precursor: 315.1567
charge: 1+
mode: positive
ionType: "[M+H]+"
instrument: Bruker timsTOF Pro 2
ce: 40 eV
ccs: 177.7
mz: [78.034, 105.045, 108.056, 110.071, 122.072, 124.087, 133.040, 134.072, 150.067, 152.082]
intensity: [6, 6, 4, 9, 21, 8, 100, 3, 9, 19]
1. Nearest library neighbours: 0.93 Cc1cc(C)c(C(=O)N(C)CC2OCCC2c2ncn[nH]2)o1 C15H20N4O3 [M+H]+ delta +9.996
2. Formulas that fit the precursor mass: C12H27O7P (-0.1 ppm), C15H18N6O2 (+1.0 ppm), C10H24FN4O4P (-7.9 ppm); 37 CHNOPSFCl formulas within 10 ppm
3. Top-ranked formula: C15H18N6O2
4. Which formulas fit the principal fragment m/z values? 152.082 C7H10N3O+; 150.067 C7H8N3O+; 133.040 C7H5N2O+; 124.087 C6H10N3+; 122.072 C6H8N3+; 110.071 C5H8N3+; 105.045 C6H5N2+; 78.034 C5H4N+
5. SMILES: CN(CC1OCCC1c1ncn[nH]1)C(=O)c1ccc(C#N)n1C
